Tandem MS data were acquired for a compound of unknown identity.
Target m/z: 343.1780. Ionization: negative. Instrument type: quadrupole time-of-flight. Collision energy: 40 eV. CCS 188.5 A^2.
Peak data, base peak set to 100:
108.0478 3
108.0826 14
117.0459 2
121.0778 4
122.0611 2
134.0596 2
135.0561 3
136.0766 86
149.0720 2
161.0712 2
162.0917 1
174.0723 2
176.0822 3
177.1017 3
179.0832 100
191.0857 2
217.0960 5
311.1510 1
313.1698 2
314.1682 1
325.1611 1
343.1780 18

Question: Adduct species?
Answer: [M-H]-
Question: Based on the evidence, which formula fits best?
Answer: C18H24N4O3
Question: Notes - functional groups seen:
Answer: amide, phenol, alcohol, pyridine, pyrrolidine, pyrazole
Question: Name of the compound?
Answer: 4-[(3S,4R)-3-(hydroxymethyl)-4-(1-methyl-1H-pyrazol-4-yl)pyrrolidine-1-carbonyl]-6-(propan-2-yl)pyridin-2-ol
Question: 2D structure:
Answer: CC(C)c1cc(C(=O)N2CC(CO)C(c3cnn(C)c3)C2)cc(O)n1
